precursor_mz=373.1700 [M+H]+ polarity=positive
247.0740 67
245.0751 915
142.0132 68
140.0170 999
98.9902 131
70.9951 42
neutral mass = 372.1620
formula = C19H24N4O2S
precursor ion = C19H25N4O2S+
fragments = 245.0751 C13H13N2OS+; 140.0170 C6H6NOS+
name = N-{4-[(4-acetylpiperazin-1-yl)methyl]phenyl}-2,5-dimethyl-1,3-thiazole-4-carboxamide
smiles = CC(=O)N1CCN(Cc2ccc(NC(=O)c3nc(C)sc3C)cc2)CC1
instrument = Bruker timsTOF Pro 2
collision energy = 20/40/60 eV combined
ccs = 185.8
